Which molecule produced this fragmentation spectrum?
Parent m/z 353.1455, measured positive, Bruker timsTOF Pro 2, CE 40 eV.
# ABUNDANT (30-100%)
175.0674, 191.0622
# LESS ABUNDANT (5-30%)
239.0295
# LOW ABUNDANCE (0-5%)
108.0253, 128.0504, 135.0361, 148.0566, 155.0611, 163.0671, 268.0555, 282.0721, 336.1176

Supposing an [M+H]+ ion, M works out to 353.1455 - 1.0073 = 352.1382 Da.
Of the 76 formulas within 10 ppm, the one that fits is C16H21FN4O2S (+3.7 ppm, RDBE 8).
Assign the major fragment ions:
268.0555 C11H11FN3O2S+, loss of C5H11N
239.0295 C10H8FN2O2S+, loss of C6H14N2
175.0674 C10H8FN2+, loss of C6H14N2O2S
So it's Cc1cnn(-c2ccc(S(=O)(=O)N3CCC(N)CC3C)cc2F)c1, which fits C16H21FN4O2S.
